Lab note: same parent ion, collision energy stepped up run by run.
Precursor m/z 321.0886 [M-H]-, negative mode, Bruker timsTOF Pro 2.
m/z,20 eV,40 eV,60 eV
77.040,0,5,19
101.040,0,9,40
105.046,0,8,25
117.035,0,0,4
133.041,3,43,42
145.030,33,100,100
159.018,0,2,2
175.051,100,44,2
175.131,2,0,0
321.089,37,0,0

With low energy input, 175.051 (C9H7N2O2-) is the prominent product ion; with high energy input, 145.030 (C9H5O2-) is.
{"formula": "C18H14N2O4", "smiles": "CC(=O)Nc1ccc(NC(=O)c2cc(=O)c3ccccc3o2)cc1"}
